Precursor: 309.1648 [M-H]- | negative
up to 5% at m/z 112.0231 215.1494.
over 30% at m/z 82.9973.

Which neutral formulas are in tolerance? C16H26N2O2S (+1.9 ppm), C9H23FN8OS (+6.8 ppm), C17H27O3P (+7.4 ppm), C13H30N2O2S2 (-9.0 ppm); 26 CHNOPSFCl formulas within 10 ppm. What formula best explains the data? C16H26N2O2S. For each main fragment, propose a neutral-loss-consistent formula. 82.9973 C4H3S-. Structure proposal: C1CCCCC1C(C)(CO)NCC(=O)NCc1cccs1. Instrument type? Bruker timsTOF Pro 2. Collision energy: 60 eV. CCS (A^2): 180.5.
